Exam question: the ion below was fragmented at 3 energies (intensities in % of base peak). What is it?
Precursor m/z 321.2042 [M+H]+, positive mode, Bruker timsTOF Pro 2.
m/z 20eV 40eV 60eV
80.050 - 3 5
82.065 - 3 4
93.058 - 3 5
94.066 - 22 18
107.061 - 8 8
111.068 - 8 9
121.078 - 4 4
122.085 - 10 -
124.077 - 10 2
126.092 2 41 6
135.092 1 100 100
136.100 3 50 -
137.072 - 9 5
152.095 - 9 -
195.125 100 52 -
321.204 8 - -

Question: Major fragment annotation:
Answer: 195.125 C9H15N4O+; 122.085 C7H10N2+; 94.066 C6H8N+
Question: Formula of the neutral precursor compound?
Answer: C15H24N6O2
Question: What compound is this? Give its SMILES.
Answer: COC1CN(Cc2nc(CC(C)C)no2)CC1c1cn(C)nn1
